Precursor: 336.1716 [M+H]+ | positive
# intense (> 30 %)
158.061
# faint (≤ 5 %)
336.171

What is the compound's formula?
C20H21N3O2
Major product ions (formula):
158.061 C10H8NO+
Identify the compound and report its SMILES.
Cn1cc(C(=O)N2CCN(c3ccccc3O)CC2)c2ccccc21
Which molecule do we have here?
2-[4-(1-methyl-1H-indole-3-carbonyl)piperazin-1-yl]phenol
Instrument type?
Bruker timsTOF Pro 2
Energy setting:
20 eV
Collision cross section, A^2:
185.2
